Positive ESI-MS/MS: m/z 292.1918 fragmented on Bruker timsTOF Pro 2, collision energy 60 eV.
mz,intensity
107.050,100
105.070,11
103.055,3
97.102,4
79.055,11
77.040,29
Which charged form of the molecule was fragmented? [M+H]+
What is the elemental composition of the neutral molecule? C17H25NO3
Candidate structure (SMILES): O=C(NC(CO)Cc1ccc(O)cc1)C1CCCCCC1
